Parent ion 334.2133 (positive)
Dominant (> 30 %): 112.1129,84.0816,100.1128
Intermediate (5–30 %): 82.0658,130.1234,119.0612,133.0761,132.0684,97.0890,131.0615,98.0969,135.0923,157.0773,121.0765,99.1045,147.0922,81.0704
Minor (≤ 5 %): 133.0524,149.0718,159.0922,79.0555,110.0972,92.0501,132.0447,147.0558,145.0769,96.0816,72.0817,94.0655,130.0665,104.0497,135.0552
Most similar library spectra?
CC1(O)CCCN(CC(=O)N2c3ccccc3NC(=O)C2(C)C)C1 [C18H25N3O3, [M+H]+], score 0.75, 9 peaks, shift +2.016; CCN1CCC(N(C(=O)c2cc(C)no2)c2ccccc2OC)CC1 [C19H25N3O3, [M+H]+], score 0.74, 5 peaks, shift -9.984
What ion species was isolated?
[M+H]+
Calc. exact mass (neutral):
333.2052
Formula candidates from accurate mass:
C18H27N3O3 (+2.3 ppm), C13H28ClN7O (+4.9 ppm), C15H31N3O3S (-7.8 ppm); 18 CHNOPSFCl formulas within 10 ppm
What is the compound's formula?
C18H27N3O3
Structure, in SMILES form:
CCN(CC(=O)N1c2ccccc2NC(=O)CC1C)CC(C)(C)O
Identify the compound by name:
5-{2-[ethyl(2-hydroxy-2-methylpropyl)amino]acetyl}-4-methyl-2,3,4,5-tetrahydro-1H-1,5-benzodiazepin-2-one
Instrument:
Bruker timsTOF Pro 2
Which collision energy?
60 eV
CCS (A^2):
176.3
